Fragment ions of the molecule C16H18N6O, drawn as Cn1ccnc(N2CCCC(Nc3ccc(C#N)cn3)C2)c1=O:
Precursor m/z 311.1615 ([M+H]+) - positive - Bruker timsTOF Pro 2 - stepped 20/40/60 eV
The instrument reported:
strong (30-100%): [158.0717 [C9H8N3+], 186.1032 [C11H12N3+], 192.1135 [C10H14N3O+], 311.1626 [C16H19N6O+]]
medium (5-30%): [103.0298 [C6H3N2+], 132.0562 [C7H6N3+], 138.0666 [C6H8N3O+], 144.0561 [C8H6N3+], 164.0824 [C8H10N3O+]]
weak (0-5%): [111.0559 [C5H7N2O+], 120.0564 [C6H6N3+], 126.0668 [C5H8N3O+], 130.0405 [C7H4N3+], 131.0609 [C8H7N2+], 150.0669 [C7H8N3O+], 157.0636]
Ion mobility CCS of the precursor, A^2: 175.2
